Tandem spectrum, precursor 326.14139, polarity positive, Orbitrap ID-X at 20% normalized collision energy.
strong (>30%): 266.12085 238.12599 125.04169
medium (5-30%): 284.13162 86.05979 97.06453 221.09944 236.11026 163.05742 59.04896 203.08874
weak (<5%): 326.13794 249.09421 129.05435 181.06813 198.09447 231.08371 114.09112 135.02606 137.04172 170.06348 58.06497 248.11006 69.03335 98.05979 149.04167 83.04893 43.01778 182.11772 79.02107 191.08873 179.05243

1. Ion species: [M+H]+
2. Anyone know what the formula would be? C16H23NO4S
3. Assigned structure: CC(=O)OC(C)(C)C(=O)NCC1(c2ccsc2)CCOCC1
